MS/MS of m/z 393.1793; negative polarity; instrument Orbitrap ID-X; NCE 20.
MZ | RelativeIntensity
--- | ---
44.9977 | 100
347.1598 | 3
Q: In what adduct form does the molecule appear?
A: [M+HCOO]-
Q: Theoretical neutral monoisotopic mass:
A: 348.1811
Q: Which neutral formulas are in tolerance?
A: C18H20N8 (0.0 ppm), C16H29ClN2O4 (-1.4 ppm), C15H21FN8O (-3.3 ppm); 16 CHNOPSFCl formulas within 5 ppm
Q: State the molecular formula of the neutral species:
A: C18H20N8
Q: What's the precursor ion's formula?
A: C19H21N8O2-
Q: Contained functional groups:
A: piperazine, imidazole, pyrimidine
Q: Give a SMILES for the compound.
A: c1cn(-c2cc(N3CCN(c4cc(C5CC5)ncn4)CC3)ncn2)cn1
